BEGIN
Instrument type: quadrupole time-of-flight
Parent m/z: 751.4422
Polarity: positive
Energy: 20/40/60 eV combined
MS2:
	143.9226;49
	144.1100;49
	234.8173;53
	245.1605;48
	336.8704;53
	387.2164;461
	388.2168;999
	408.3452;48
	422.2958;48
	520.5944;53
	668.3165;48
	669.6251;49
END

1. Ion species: [2M+Na]+
2. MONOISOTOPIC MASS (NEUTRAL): 364.2263
3. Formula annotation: C22H28N4O
4. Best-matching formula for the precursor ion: C44H56N8NaO2+
5. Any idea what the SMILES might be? CN(C)Cc1ccc(N2CCN(C(=O)c3cccc4c3CCC4)CC2)nc1
